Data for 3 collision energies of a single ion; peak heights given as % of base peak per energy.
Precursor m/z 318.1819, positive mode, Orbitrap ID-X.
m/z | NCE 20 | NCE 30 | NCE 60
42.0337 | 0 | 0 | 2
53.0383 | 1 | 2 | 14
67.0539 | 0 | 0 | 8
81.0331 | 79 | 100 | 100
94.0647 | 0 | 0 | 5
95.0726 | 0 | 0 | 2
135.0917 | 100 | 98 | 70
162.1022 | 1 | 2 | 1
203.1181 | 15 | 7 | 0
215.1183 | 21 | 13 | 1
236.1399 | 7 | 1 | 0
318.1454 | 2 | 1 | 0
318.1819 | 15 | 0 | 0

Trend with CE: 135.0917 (C8H11N2+) dominant early, 81.0331 (C5H5O+) dominant late.
ADDUCT	[M+H]+
FORMULA	C17H23N3O3
SMILES	C1CCc2c(CN(Cc3ccco3)C(=O)COCC)nn(C)c21
